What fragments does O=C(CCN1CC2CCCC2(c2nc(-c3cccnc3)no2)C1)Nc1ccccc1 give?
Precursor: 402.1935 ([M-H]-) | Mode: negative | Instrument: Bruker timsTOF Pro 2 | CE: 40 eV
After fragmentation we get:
strong (>30%): 189.103 [C11H13N2O-] 255.150 [C16H19N2O-] 402.194 [C23H24N5O2-]
medium (5-30%): 92.050 [C6H6N-] 103.030 146.060 [C9H8NO-] 204.113 [C11H14N3O-] 283.157 [C16H19N4O-]
Collision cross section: 205.4
